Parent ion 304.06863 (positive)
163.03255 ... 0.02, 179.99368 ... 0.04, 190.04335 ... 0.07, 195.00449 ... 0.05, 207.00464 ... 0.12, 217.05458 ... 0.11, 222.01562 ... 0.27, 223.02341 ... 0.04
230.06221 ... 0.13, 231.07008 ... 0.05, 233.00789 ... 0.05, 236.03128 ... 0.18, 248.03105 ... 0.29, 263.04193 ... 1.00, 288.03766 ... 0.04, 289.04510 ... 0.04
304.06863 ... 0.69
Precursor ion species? [M+H]+
Candidate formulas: C13H13N5S2 (+0.4 ppm), C11H14ClN3O5 (-2.8 ppm), C11H17Cl2F2NO2 (+3.0 ppm), C10H6FN9O2 (-4.9 ppm); 28 CHNOPSFCl formulas within 5 ppm
Candidate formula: C13H13N5S2
For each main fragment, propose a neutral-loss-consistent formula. 289.04510 C12H11N5S2+; 288.03766 C12H10N5S2+; 190.04335 C9H8N3S+
Detected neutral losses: CH3 (a methyl radical) to 289.04510
Structure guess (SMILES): c1sc(NC)nc1-c1cccc(-c2csc(NC)n2)n1
Which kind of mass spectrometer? Orbitrap ID-X
Energy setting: NCE 45%
